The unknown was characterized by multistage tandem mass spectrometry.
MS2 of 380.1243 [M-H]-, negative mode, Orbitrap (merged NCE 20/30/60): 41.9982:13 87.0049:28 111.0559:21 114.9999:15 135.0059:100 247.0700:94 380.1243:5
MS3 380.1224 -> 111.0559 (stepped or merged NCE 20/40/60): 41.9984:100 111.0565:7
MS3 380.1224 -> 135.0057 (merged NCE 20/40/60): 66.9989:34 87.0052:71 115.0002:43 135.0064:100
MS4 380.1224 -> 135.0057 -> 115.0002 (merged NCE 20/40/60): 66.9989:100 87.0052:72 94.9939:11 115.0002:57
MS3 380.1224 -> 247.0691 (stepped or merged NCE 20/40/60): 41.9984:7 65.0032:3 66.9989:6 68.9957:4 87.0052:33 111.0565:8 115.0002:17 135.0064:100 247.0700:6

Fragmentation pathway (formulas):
C18H17F3N3O3- -(C13H10F3NO2)-> C5H7N2O-
Formula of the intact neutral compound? C18H18F3N3O3
Which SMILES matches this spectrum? Cc1ccc(NC(=O)N2CCN(C(=O)c3ccoc3C(F)(F)F)CC2)cc1
